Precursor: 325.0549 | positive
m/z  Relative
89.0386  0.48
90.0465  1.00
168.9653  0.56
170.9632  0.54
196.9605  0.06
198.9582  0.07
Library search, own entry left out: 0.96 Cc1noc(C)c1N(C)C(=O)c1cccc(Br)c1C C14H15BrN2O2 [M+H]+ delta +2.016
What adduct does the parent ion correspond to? [M+H]+
What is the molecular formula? C14H17BrN2O2
Identify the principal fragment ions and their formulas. 196.9605 C8H6BrO+; 168.9653 C7H6Br+; 90.0465 C7H6+; 89.0386 C7H5+
Structure, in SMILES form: Cc1c(Br)cccc1C(=O)N(C)C1CCN(C)C1=O
Instrument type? Bruker timsTOF Pro 2
Collision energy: 60 eV
Collision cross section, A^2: 164.5
